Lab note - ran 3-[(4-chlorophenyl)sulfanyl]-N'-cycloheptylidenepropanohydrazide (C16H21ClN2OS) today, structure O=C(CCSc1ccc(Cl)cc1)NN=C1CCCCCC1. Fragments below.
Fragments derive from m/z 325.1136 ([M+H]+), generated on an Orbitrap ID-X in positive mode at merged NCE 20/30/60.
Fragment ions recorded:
m/z 69.070   7, 93.070   10, 110.096   38, 127.123   100, 171.003   15, 181.133   14, 198.997   6, 325.113   21.
